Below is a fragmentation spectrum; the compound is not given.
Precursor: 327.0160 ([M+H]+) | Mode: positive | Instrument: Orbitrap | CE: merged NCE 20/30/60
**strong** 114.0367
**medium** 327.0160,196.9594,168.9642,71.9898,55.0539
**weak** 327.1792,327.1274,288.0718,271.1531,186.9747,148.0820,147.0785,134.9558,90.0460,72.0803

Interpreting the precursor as [M+H]+ gives M = 327.0160 - 1.0073, i.e. 326.0087 Da.
Allowing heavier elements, C13H15BrN2OS fits at -0.4 ppm (RDBE 7).
Consistent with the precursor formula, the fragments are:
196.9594 C8H6BrO+, loss of C5H10N2S
168.9642 C7H6Br+, loss of C6H10N2OS
114.0367 C5H8NS+, loss of C8H8BrNO
71.9898 C2H2NS+, loss of C11H14BrNO
55.0539 C4H7+, loss of C9H9BrN2OS
Annotated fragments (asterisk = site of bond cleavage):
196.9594 *C(=O)c1ccc(C)c(Br)c1
168.9642 *c1ccc(C)c(Br)c1
114.0367 *C(=S)N1CCCC1
55.0539 *CCCC*
The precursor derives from 3-bromo-4-methyl-N-(1-pyrrolidinylcarbothioyl)benzamide (C13H15BrN2OS), SMILES Cc1ccc(C(=O)NC(=S)N2CCCC2)cc1Br.
